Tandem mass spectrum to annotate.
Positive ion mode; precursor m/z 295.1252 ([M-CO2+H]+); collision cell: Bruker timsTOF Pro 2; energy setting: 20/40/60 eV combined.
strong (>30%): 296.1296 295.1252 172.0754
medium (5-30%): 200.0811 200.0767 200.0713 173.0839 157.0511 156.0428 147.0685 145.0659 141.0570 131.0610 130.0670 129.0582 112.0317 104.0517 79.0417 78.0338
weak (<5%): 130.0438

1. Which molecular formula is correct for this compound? C16H16F2N2O4
2. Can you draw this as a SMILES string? COc1ccc2cc(C(=O)NC(CC(F)F)C(=O)O)c(C)nc2c1
